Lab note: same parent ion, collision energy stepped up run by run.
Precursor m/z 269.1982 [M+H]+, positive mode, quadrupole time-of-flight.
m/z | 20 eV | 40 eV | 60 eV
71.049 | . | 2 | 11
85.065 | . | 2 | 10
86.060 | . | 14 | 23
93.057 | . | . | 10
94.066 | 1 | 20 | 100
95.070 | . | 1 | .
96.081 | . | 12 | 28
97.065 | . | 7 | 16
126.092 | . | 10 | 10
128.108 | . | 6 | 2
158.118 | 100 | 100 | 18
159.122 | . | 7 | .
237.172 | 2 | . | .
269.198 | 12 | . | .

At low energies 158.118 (C8H16NO2+) dominates the spectrum; 94.066 (C6H8N+) does so at high energies.
What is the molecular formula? C13H24N4O2. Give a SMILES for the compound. O(C)C1CC(COC)N(Cc2ncnn2CCC)C1. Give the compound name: 5-{[(2S,4S)-4-methoxy-2-(methoxymethyl)pyrrolidin-1-yl]methyl}-1-propyl-1H-1,2,4-triazole.
